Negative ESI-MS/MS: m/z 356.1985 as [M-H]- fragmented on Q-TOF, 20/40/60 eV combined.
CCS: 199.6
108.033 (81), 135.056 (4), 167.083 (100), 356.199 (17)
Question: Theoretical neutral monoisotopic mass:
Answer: 357.2052
Question: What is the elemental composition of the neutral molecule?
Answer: C20H27N3O3
Question: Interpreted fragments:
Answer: 167.083 C8H11N2O2-, 135.056 C7H7N2O-, 108.033 C5H4N2O-
Question: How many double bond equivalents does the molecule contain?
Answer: 9
Question: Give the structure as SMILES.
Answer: COCCn1cc(NC(=O)NC(CC(C)C)c2ccccc2)ccc1=O
